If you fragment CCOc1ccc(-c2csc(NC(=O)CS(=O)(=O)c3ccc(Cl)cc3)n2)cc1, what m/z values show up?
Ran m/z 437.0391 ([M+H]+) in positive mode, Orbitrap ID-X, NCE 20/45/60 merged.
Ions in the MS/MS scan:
{"ions": {"129.0101": 3, "139.0057": 7, "151.0210": 10, "174.9614": 7, "192.0351": 49, "193.0429": 20, "219.0224": 4, "219.0712": 4, "220.0665": 66, "221.0743": 89, "247.0534": 14, "437.0382": 100}}
